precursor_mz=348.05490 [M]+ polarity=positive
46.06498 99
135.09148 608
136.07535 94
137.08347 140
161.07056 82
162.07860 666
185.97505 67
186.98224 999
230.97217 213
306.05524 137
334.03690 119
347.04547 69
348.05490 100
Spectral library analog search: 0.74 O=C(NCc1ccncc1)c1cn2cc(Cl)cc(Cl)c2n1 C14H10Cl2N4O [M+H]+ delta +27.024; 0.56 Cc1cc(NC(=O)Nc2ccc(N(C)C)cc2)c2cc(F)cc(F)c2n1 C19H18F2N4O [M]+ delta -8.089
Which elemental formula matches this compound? C16H14Cl2N4O
Precursor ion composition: C16H14Cl2N4O+
Annotate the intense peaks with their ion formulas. 347.04547 C16H13Cl2N4O+, 334.03690 C15H12Cl2N4O+, 186.98224 C7H5Cl2N2+, 161.07056 C9H9N2O+, 135.09148 C8H11N2+, 46.06498 C2H8N+
Which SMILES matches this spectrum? CN(C)c1ccc(NC(=O)c2cn3cc(Cl)cc(Cl)c3n2)cc1
Instrument: Orbitrap ID-X
Energy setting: NCE 45%
